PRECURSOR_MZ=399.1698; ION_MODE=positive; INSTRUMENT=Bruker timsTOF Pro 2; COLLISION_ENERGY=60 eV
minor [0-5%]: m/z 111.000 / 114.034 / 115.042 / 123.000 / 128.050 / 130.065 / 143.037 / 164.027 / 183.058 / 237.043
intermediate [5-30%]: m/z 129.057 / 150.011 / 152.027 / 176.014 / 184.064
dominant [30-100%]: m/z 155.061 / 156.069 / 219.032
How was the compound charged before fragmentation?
[M+H]+
Which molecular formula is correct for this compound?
C20H23ClN6O
Structure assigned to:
1-[1-(2-chlorophenyl)-5-methyl-1H-pyrazole-3-carbonyl]-4-(5-ethyl-1H-1,2,4-triazol-3-yl)piperidine
Report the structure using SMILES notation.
CCc1nc(C2CCN(C(=O)c3cc(C)n(-c4ccccc4Cl)n3)CC2)n[nH]1
